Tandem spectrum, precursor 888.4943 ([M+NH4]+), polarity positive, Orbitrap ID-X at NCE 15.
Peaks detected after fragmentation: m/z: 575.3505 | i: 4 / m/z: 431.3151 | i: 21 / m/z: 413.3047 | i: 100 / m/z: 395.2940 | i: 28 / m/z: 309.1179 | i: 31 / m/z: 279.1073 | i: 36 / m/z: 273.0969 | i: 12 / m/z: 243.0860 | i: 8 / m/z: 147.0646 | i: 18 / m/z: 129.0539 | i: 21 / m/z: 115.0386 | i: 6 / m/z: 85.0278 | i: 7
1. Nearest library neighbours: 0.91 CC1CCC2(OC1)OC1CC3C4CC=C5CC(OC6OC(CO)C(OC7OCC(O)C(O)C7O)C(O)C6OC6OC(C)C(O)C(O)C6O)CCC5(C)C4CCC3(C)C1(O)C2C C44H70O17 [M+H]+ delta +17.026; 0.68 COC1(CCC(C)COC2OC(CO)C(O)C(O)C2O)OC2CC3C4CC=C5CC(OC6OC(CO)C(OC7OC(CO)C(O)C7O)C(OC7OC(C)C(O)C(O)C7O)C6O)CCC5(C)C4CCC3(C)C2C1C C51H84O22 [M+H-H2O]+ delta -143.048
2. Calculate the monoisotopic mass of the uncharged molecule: 870.4613
3. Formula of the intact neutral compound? C44H70O17
4. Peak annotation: 413.3047 C27H41O3+; 395.2940 C27H39O2+; 129.0539 C6H9O3+
5. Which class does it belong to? Lipids and lipid-like molecules / Steroids and steroid derivatives
6. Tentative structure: CC12CCC3C(CC=C4CC(OC5OC(CO)C(OC6OC(CO)C(O)C6O)C(O)C5OC5OC(C)C(O)C(O)C5O)CCC43C)C1CC1OC3(CCC(C)CO3)C(C)C12O
7. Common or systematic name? PolyphyllinH
